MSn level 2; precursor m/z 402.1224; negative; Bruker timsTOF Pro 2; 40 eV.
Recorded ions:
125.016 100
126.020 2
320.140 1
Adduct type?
[M+HCOO]-
Formula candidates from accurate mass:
C19H20ClN3O2 (-0.6 ppm), C12H19F4N5OS (-1.3 ppm), C11H22Cl2FN7O (-1.4 ppm), C9H21ClFN9OS (-5.7 ppm), C14H17F6N3O (-9.5 ppm); 71 CHNOPSFCl formulas within 10 ppm
Determine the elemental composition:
C19H20ClN3O2
Main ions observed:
125.016 C7H6Cl-
Which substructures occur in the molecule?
amide; lactam; benzene ring; pyridine; aryl chloride
Top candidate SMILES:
CN1C(=O)CC(CNC(=O)Cc2ccccc2Cl)C1c1cccnc1
